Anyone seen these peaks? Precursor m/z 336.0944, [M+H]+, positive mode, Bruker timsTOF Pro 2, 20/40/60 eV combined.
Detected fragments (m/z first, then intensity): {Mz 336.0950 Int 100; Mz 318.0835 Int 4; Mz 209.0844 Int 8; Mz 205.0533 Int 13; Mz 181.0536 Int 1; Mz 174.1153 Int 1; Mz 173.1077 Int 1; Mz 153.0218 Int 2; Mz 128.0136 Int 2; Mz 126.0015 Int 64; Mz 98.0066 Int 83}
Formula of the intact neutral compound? C16H18ClN3OS. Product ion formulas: 205.0533 C11H10ClN2+, 126.0015 C5H4NOS+, 98.0066 C4H4NS+. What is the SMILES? Cc1ncc(C(=O)Nc2cc(Cl)ccc2N2CCCCC2)s1.
